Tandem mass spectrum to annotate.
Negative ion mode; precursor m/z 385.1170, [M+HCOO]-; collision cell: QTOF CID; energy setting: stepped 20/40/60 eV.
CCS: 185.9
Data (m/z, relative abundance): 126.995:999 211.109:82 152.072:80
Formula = C16H21ClN2O4
Groups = amide, alcohol, benzene ring, piperidine, aryl chloride
Smiles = NC(=O)CC1(O)CCCN(C(=O)CCOc2ccccc2Cl)C1
